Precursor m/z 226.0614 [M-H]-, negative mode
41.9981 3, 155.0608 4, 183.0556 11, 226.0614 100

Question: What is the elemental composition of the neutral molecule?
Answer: C12H9N3O2
Question: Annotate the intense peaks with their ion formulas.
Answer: 183.0556 C11H7N2O-, 155.0608 C10H7N2-
Question: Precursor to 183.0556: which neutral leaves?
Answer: CHNO
Question: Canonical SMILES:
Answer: O=c1[nH]c(O)c(C=C2C=Nc3ccccc32)[nH]1
Question: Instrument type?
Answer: Orbitrap ID-X
Question: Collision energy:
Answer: 20% (normalized)
